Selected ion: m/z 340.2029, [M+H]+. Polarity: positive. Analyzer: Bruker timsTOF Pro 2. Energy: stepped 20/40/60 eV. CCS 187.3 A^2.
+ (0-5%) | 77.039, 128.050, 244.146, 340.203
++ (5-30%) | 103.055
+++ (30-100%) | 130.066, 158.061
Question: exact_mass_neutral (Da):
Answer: 339.1947
Question: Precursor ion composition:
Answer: C20H26N3O2+
Question: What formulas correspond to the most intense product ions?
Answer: 244.146 C14H18N3O+; 158.061 C10H8NO+; 130.066 C9H8N+
Question: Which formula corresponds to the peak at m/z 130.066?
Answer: C9H8N+
Question: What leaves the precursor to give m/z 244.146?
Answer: C6H8O
Question: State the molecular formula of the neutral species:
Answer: C20H25N3O2
Question: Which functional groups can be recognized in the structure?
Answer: amide, benzene ring, indole, piperazine
Question: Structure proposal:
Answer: Cn1ccc2c(C(=O)N3CCN(C(=O)C4CCCC4)CC3)cccc21
